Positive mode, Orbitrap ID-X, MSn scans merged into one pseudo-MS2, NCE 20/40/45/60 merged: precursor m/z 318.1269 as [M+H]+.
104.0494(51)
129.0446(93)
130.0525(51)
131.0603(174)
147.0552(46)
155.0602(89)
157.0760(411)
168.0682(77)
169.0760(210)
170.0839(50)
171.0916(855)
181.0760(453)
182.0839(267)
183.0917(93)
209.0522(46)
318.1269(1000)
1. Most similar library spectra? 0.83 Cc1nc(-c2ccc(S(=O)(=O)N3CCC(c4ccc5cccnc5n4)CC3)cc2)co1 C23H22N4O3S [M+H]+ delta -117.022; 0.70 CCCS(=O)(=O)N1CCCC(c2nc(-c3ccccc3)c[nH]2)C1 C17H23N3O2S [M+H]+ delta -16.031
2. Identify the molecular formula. C16H19N3O2S
3. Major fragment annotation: 183.0917 C12H11N2+, 182.0839 C12H10N2+, 181.0760 C12H9N2+, 171.0916 C11H11N2+, 169.0760 C11H9N2+, 157.0760 C10H9N2+, 131.0603 C8H7N2+, 129.0446 C8H5N2+
4. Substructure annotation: sulfonamide, pyridine, piperidine
5. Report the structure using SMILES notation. O=S(=O)(C1CC1)N1CCC(c2ccc3cccnc3n2)CC1
